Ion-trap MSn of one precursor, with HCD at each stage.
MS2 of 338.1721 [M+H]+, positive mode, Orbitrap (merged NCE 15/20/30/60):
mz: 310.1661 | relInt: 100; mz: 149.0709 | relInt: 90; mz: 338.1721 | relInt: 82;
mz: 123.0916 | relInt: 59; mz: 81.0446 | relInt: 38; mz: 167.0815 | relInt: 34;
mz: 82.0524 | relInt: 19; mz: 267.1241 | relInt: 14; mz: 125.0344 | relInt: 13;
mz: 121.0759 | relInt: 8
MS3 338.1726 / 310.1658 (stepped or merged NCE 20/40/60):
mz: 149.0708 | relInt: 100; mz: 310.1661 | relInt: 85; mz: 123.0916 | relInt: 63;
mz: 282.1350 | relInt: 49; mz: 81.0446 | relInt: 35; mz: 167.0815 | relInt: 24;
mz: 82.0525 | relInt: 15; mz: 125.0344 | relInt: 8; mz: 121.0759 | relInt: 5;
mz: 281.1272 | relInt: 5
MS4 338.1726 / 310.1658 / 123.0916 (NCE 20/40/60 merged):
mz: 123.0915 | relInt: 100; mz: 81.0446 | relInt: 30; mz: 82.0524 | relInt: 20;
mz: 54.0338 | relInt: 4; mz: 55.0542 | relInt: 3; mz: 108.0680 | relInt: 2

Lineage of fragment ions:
C17H20N7O+, minus N2 gives C17H20N5O+, minus C10H9N3O gives C7H11N2+
Which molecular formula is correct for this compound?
C17H19N7O
Give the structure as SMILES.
CCn1nnnc1-c1cccc(NC(=O)c2cnc3n2CCCC3)c1
